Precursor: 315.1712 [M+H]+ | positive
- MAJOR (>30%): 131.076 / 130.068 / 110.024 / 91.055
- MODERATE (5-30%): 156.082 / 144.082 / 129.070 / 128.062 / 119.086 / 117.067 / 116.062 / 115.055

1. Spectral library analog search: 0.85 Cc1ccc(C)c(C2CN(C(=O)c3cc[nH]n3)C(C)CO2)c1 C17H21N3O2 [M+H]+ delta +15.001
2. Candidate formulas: C15H23FN2O4 (-0.8 ppm), C16H27O4P (-2.5 ppm), C18H22N2O3 (+2.8 ppm), C13H20F2N6O (-8.7 ppm), C12H27ClN2O5 (+9.8 ppm); 35 CHNOPSFCl formulas within 10 ppm
3. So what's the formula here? C18H22N2O3
4. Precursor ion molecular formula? C18H23N2O3+
5. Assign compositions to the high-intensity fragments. 144.082 C10H10N+, 129.070 C10H9+, 128.062 C10H8+, 119.086 C9H11+, 116.062 C9H8+, 115.055 C9H7+, 110.024 C5H4NO2+, 91.055 C7H7+
6. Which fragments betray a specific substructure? 91.055 = benzyl/tropylium
7. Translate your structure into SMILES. c1cc(C)c(C2CN(C(=O)c3cc(C)on3)C(C)CO2)cc1C
8. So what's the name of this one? 2-(2,5-dimethylphenyl)-5-methyl-4-(5-methyl-1,2-oxazole-3-carbonyl)morpholine
9. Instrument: Bruker timsTOF Pro 2
10. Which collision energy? 60 eV
11. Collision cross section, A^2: 166.7
